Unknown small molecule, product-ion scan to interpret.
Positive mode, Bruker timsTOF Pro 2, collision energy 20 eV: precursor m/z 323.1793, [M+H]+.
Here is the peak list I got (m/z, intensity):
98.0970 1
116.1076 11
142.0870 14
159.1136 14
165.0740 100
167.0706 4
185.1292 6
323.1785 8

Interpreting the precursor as [M+H]+ gives M = 323.1793 - 1.0073, i.e. 322.1720 Da.
Candidates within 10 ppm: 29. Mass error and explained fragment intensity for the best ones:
C17H26N2O2S +1.6 ppm, 97%
C10H23FN8OS +6.4 ppm, 75%
C15H25F3N2S +9.2 ppm, 70%
Second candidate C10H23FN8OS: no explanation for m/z 159.1136. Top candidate C17H26N2O2S: C7H15N2O2+.
Formula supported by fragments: C17H26N2O2S, +1.6 ppm, RDBE 6.
Sub-formulas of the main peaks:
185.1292 C9H17N2O2+, loss of C8H10S
165.0740 C10H13S+, loss of C7H14N2O2
159.1136 C7H15N2O2+, loss of C10H12S
142.0870 C7H12NO2+, loss of C10H15NS
116.1076 C6H14NO+, loss of C11H13NOS
Substructure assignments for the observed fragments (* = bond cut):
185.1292 *C(C)NC(=O)N1CCCC(CO)C1
165.0740 *C(C)c1ccc(SCC)cc1
159.1136 *NC(=O)N1CCCC(CO)C1
142.0870 *C(=O)N1CCCC(CO)C1
We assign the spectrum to N-{1-[4-(ethylsulfanyl)phenyl]ethyl}-3-(hydroxymethyl)piperidine-1-carboxamide, formula C17H26N2O2S, SMILES CCSc1ccc(C(C)NC(=O)N2CCCC(CO)C2)cc1.
